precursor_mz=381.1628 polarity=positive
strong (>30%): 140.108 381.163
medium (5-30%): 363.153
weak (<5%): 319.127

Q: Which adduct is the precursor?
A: [M+H]+
Q: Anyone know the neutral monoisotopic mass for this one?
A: 380.1548
Q: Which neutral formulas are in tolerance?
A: C19H22F2N2O4 (+2.0 ppm), C24H25ClO2 (+3.2 ppm), C9H21ClF4N10 (-5.3 ppm), C21H29ClO2S (-5.7 ppm); 105 CHNOPSFCl formulas within 10 ppm
Q: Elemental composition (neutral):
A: C19H22F2N2O4
Q: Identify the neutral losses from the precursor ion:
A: H2O (water) to 363.153
Q: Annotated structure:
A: O=C(O)CCC1CCCN(C(=O)C2CCN(c3cc(F)cc(F)c3)C2=O)C1
Q: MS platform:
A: Bruker timsTOF Pro 2
Q: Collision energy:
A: 20 eV
Q: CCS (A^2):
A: 188.1
